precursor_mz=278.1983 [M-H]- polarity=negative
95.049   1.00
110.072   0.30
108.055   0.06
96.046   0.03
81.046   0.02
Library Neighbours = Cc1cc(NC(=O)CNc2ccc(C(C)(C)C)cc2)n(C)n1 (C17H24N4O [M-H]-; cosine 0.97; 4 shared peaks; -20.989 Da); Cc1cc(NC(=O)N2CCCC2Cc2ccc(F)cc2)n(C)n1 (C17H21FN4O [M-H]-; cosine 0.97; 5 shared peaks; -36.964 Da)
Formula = C14H25N5O
Fragments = 110.072 C5H8N3-; 108.055 C5H6N3-
Groups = tertiary amine, urea, pyrrolidine, pyrazole
Smiles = CCC(CNC(=O)Nc1cc(C)nn1C)N1CCCC1
Instrument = Bruker timsTOF Pro 2
Collision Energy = 60 eV
Ccs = 176.5
